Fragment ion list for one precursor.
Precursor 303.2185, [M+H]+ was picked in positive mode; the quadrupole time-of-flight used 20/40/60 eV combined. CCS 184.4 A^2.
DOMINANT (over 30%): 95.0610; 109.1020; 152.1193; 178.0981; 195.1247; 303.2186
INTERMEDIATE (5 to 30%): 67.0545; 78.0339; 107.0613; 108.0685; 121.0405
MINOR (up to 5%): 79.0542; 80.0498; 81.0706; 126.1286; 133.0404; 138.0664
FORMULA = C17H26N4O
SMILES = CN(C)Cc1ccnc(NC(=O)NC2CCCC3(CC3)C2)c1
